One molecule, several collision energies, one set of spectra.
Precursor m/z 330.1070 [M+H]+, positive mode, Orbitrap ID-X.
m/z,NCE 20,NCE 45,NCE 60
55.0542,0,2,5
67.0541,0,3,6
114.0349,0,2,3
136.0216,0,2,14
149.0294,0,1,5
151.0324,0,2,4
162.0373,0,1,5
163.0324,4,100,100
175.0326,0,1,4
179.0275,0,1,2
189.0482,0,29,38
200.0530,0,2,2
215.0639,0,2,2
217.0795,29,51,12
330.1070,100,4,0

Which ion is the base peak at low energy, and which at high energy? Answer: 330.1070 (C17H17FN3OS+) and 163.0324 (C8H7N2S+), respectively.
Question: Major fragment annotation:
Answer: 217.0795 C12H13N2S+; 189.0482 C10H9N2S+; 163.0324 C8H7N2S+; 136.0216 C7H6NS+
Question: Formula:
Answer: C17H16FN3OS
Question: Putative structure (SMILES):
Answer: Fc1ccc(OCC2CCN(c3nc4ccccc4s3)C2)nc1
Question: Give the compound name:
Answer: 2-(3-{[(5-fluoropyridin-2-yl)oxy]methyl}pyrrolidin-1-yl)-1,3-benzothiazole
